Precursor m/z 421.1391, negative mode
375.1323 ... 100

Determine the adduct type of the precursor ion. [M+HCOO]-
Best-fit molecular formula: C20H19F3N2O2
Calculated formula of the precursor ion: C21H20F3N2O4-
Tentative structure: CCC(=O)N1CCCc2ccc(NC(=O)c3ccccc3C(F)(F)F)cc21
MS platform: Orbitrap ID-X
Which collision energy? 20% (normalized)
